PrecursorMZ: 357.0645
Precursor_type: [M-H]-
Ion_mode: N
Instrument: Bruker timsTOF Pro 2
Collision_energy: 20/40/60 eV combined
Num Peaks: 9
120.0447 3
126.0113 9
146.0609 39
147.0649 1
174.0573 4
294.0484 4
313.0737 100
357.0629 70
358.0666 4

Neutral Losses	CO2 (carbon dioxide) to 313.0737
Formula	C18H15ClN2O4
Smiles	O=C(O)c1cccc(C(=O)NC2CCN(c3cccc(Cl)c3)C2=O)c1
Name	3-{[1-(3-chlorophenyl)-2-oxopyrrolidin-3-yl]carbamoyl}benzoic acid
